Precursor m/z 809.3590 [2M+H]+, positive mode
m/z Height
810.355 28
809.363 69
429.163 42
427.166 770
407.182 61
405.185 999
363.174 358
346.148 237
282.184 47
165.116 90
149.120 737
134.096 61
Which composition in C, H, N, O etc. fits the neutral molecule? C21H28N2O4S. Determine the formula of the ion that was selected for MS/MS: C42H57N4O8S2+. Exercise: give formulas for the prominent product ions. 346.148 C19H24NO3S+; 149.120 C10H15N+; 134.096 C9H12N+. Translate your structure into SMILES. C(Cc1ccc(OC)c(S(=O)(=O)Nc2c(CC)cccc2CC)c1)NC(C)=O. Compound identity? N-(2-{3-[(2,6-diethylphenyl)sulfamoyl]-4-methoxyphenyl}ethyl)acetamide. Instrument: Bruker timsTOF Pro 2. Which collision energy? stepped 20/40/60 eV. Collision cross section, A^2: 276.1.
